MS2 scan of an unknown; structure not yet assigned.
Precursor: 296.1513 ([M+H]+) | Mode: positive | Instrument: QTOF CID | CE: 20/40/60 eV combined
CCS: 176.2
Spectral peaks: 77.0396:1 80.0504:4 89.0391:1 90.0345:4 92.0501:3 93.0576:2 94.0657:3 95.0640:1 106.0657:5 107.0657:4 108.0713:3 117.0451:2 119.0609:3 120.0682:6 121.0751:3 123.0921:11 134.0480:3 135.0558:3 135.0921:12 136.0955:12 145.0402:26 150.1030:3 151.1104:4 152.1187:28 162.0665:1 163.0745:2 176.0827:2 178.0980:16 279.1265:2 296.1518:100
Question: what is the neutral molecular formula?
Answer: C16H17N5O
Question: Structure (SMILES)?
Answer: CN(C)c1cc(CNC(=O)c2n[nH]c3ccccc23)ccn1
